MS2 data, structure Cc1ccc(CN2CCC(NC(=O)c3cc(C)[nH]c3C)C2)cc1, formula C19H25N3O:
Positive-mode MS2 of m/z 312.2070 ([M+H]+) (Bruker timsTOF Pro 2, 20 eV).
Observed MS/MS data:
abundant:
122.0609 [C7H8NO+],191.1551 [C12H19N2+],312.2077 [C19H26N3O+]
low abundance:
105.0706 [C8H9+],174.1285 [C12H16N+],200.1444,226.1221
